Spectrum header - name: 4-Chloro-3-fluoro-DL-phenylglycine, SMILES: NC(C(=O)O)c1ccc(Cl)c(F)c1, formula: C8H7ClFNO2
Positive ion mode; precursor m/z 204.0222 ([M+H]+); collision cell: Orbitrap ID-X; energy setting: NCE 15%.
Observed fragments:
{"masses": [131.006,158.017,159.001,186.996,204.022], "heights": [2,5,17,100,5], "ann": ["C6H5ClF+","C7H6ClFN+","C7H5ClFO+","C8H5ClFO2+","C8H8ClFNO2+"]}
